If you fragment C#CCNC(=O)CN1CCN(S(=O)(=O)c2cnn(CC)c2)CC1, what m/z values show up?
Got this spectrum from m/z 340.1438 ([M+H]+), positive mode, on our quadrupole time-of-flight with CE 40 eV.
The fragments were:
s [30-100%]: [257.107 [C10H17N4O2S+]	159.023	109.077 [C6H9N2+]	99.092 [C5H11N2+]	97.076 [C5H9N2+]]
m [5-30%]: [259.105	85.076 [C4H9N2+]	81.045 [C4H5N2+]]
w [0-5%]: [84.068 [C4H8N2+]	83.061 [C4H7N2+]	82.053 [C4H6N2+]	70.065 [C4H8N+]]
Ion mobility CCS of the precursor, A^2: 186.6
